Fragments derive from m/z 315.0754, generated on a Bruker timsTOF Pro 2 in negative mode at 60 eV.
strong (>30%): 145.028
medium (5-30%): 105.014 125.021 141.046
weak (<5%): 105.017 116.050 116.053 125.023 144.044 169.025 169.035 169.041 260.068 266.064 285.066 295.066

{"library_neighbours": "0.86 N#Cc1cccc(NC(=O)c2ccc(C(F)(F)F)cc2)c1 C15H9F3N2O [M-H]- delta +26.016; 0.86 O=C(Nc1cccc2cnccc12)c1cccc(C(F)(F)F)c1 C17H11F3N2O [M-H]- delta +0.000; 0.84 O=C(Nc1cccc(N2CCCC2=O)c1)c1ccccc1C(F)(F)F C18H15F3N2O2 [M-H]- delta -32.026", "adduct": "[M-H]-", "candidate_formulas": "C17H11F3N2O (+1.0 ppm), C13H20Cl2F2O2 (+5.8 ppm), C13H18Cl2N4O (-9.8 ppm); 68 CHNOPSFCl formulas within 10 ppm", "formula": "C17H11F3N2O", "fragments": "169.041 C10H5N2O-, 145.028 C7H4F3-, 141.046 C9H5N2-, 125.021 C7H3F2-, 105.014 C7H2F-", "smiles": "O=C(Nc1cnc2ccccc2c1)c1cccc(C(F)(F)F)c1", "name": "N-(quinolin-3-yl)-3-(trifluoromethyl)benzamide"}
